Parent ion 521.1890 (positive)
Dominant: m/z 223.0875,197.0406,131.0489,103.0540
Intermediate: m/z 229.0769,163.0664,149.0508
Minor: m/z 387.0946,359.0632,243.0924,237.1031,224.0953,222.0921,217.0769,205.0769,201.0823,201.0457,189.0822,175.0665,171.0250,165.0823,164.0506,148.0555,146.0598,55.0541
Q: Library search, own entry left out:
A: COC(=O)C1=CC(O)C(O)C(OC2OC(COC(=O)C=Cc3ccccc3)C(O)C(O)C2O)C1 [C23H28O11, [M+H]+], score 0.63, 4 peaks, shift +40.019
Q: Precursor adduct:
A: [M+H]+
Q: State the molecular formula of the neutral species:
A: C26H27F3N2O6
Q: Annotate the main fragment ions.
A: 229.0769 C13H10FN2O+, 223.0875 C11H12FN2O2+, 197.0406 C10H7F2O2+, 131.0489 C9H7O+, 103.0540 C8H7+
Q: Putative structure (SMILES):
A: CC(C)(CO)c1cc2cc(NC(=O)C3(c4ccc5c(c4)OC(F)(F)O5)CC3)c(F)cc2n1CC(O)CO
Q: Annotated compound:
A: Tezacaftor
Q: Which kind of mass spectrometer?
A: Orbitrap ID-X
Q: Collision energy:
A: 60% (normalized)
